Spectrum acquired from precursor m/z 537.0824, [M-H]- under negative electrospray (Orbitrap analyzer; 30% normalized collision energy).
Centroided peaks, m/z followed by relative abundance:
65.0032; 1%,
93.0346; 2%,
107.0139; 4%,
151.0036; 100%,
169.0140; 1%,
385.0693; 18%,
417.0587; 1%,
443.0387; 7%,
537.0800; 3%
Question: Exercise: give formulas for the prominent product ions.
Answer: 443.0387 C24H11O9-, 151.0036 C7H3O4-
Question: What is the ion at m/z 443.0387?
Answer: C24H11O9-
Question: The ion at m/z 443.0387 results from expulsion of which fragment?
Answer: C6H6O
Question: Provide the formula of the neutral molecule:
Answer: C30H18O10
Question: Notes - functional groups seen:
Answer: phenol, benzene ring
Question: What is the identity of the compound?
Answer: 3,8'-Biapigenin
Question: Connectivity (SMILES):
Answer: O=c1c(-c2c(O)cc(O)c3c(=O)cc(-c4ccc(O)cc4)oc23)c(-c2ccc(O)cc2)oc2cc(O)cc(O)c12
Question: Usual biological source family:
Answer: Hypericaceae
